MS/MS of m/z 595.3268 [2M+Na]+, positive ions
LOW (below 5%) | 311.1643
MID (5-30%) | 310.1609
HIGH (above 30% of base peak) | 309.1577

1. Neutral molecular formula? C17H22N2O2
2. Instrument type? Bruker timsTOF Pro 2
3. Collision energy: 20/40/60 eV combined
4. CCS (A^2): 244.9
